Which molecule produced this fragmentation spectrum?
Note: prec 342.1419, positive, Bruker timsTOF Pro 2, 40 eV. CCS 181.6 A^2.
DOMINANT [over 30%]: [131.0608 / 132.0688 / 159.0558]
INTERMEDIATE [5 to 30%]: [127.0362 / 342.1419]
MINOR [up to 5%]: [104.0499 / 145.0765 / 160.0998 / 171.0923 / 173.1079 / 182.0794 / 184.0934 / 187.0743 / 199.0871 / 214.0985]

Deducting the [M+H]+ adduct from the precursor gives 342.1419 - 1.0073 = 341.1346 Da.
Taking C19H17F2N3O from the 55 candidates at 10 ppm (+1.9 ppm error, RDBE 12).
MS2 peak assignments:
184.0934 C10H12F2N+, loss of C9H6N2O
159.0558 C9H7N2O+, loss of C10H11F2N
132.0688 C8H8N2+, loss of C11H10F2NO
131.0608 C8H7N2+, loss of C11H11F2NO
127.0362 C7H5F2+, loss of C12H13N3O
The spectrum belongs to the C19H17F2N3O compound C(c1c(F)cccc1F)N(C(=O)Cc1c[nH]c2ncccc12)C1CC1.
